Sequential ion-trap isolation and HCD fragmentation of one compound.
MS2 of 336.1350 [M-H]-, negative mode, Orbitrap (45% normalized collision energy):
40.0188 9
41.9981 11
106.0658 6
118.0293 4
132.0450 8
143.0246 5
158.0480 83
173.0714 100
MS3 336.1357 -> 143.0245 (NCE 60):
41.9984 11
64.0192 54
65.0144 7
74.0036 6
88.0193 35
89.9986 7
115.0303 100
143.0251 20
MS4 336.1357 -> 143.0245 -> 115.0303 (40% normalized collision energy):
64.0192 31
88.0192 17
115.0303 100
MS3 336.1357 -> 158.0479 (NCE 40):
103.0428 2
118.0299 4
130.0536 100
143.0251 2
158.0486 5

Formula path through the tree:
C19H18N3O3- -(C10H12NO2)-> C9H6N2O-
formula	C19H19N3O3
smiles	O=C(Nc1cc(CO)ccc1C)c1cc(-c2cccc(OC)c2)n[nH]1
